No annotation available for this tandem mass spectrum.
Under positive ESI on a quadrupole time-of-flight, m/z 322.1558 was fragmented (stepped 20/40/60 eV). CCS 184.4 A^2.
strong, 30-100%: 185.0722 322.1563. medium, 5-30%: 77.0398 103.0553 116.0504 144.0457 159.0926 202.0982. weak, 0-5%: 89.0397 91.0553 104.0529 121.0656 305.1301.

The [M+H]+ assignment implies a neutral mass of 322.1558 - 1.0073 = 321.1485 Da.
Candidates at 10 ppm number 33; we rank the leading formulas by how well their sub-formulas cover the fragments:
C16H20FN3O3 -1.1 ppm, 99%
C19H19N3O2 +2.5 ppm, 99%
C14H20ClN7 +5.1 ppm, 99%
C12H16FN9O +7.3 ppm, 99%
Both C19H19N3O2 and C14H20ClN7 account for the product ions equally. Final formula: C19H19N3O2 (+2.5 ppm, RDBE 12).
Major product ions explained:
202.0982 C11H12N3O+, loss of C8H8O
185.0722 C11H9N2O+, loss of C8H11NO
159.0926 C10H11N2+, loss of C9H9NO2
144.0457 C9H6NO+, loss of C10H14N2O
116.0504 C8H6N+, loss of C11H14N2O2
103.0553 C8H7+, loss of C11H13N3O2
77.0398 C6H5+, loss of C13H15N3O2; phenyl
Cleavage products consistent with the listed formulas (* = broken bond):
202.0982 *NC(=O)c1cn(-c2ccccc2)nc1C
185.0722 *C(=O)c1cn(-c2ccccc2)nc1C
159.0926 *c1cn(-c2ccccc2)nc1C
144.0457 *CC(NC(*)=O)c1ccccc1
Annotation: Cc1nn(-c2ccccc2)cc1C(=O)NC(CO)c1ccccc1, C19H19N3O2
